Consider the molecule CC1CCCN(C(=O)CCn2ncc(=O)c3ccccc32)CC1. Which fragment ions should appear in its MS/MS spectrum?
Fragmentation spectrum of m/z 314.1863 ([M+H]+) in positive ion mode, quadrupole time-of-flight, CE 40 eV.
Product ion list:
high (above 30% of base peak) | 168.1390 [C10H18NO+]
mid (5-30%) | 159.0562 [C9H7N2O+],140.1076 [C8H14NO+],132.0450,112.1126 [C7H14N+],97.1015 [C7H13+],84.0813 [C5H10N+]
low (below 5%) | 98.0968 [C6H12N+]
CCS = 174.5
